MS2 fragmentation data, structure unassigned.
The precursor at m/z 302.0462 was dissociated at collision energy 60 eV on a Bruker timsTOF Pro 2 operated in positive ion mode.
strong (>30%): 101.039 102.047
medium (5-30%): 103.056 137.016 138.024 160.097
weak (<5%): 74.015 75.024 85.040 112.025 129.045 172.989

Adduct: [M+H]+
Formula: C12H13Cl2N3O2
Groups: amide; urea; benzene ring; aryl chloride
Smiles: CC(NC(=O)C1CNC(=O)N1)c1ccc(Cl)c(Cl)c1
